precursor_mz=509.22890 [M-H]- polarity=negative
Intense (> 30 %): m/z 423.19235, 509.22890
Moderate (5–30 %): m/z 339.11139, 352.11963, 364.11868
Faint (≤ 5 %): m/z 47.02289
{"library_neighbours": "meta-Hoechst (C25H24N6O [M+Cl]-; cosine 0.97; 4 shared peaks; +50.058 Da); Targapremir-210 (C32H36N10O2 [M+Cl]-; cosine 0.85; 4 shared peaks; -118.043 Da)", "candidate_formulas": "C22H35N6O6P (+1.2 ppm), C19H33F3N8O3S (+2.6 ppm), C29H30N6O3 (-3.5 ppm), C31H33F3O3 (-3.9 ppm), C26H39O8P (-4.1 ppm); 143 CHNOPSFCl formulas within 5 ppm", "formula": "C29H30N6O3", "fragments": "423.19235 C25H23N6O-; 364.11868 C22H14N5O-; 352.11963 C21H14N5O-", "rdbe": "18", "smiles": "CN1CCN(c2ccc3nc(-c4ccc5nc(-c6cccc(OCCCC(=O)O)c6)[nH]c5c4)[nH]c3c2)CC1", "instrument": "Orbitrap ID-X", "collision_energy": "merged NCE 20/30/60"}
